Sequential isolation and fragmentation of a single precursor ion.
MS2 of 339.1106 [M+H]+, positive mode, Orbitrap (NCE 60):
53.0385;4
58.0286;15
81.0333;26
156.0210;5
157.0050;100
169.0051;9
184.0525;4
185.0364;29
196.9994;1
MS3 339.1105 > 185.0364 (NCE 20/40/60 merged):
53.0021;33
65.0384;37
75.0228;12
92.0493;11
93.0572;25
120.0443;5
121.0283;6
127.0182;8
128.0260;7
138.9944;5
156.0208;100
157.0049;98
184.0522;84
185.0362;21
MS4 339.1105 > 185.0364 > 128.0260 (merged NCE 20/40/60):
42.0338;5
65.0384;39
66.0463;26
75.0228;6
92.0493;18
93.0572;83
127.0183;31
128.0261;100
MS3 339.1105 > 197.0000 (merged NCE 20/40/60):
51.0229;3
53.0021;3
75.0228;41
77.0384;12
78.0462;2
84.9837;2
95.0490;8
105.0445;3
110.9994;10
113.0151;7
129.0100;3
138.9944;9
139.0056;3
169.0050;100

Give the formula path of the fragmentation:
C16H20ClN2O4+ -(C7H10N2O2)-> C9H10ClO2+
C16H20ClN2O4+ -(C7H14N2O)-> C9H6ClO3+
Question: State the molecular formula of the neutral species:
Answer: C16H19ClN2O4
Question: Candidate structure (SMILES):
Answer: CCOc1cc(CNCc2ccco2)cc(Cl)c1OCC(N)=O
